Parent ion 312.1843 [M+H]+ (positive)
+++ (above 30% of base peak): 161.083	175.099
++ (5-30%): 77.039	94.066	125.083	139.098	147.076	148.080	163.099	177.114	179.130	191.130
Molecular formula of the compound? C14H22FN5O2. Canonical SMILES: OC1CC(c2nnc(N(C)C)[nH]2)CC1CNC(=O)C1(F)CC1. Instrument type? Bruker timsTOF Pro 2. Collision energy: 60 eV.
